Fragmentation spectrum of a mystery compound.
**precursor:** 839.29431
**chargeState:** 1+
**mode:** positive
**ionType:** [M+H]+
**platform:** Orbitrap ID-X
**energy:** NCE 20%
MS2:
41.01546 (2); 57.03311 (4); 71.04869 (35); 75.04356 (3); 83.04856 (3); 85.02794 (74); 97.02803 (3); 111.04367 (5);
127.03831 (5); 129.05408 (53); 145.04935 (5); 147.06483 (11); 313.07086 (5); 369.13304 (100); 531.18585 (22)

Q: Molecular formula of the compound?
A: C39H50O20
Q: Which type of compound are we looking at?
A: Phenylpropanoids and polyketides > Flavonoids > Flavonoid glycosides
Q: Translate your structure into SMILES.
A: COc1ccc(-c2oc3c(CC=C(C)C)c(OC4OC(CO)C(O)C(O)C4O)cc(O)c3c(=O)c2OC2OC(C)C(O)C(O)C2OC2OC(CO)C(O)C(O)C2O)cc1
Q: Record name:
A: Epimedin A
